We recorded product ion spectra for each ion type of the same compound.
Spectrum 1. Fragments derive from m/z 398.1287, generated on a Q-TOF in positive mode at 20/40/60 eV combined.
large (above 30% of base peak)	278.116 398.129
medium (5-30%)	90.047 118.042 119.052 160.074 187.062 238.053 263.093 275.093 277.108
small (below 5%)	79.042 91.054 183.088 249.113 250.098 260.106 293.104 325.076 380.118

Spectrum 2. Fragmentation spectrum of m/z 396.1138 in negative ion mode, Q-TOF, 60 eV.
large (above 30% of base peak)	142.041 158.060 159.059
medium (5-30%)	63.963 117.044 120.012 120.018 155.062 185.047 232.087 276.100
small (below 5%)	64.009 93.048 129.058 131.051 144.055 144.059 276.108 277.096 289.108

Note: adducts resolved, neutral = 397.1214 from 398.1287 as [M+H]+; 397.1211 from 396.1138 as [M-H]-.
Question: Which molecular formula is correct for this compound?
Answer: C19H19N5O3S
Question: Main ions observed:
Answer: from the [M-H]- precursor, 185.047 C9H5N4O-; 142.041 C8H4N3-; 120.012 C3H6NO2S-; 63.963 O2S-
Question: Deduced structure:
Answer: Cc1ccc(S(=O)(=O)NC2CC2)cc1C(=O)Nc1ccn(-c2ccncc2)n1
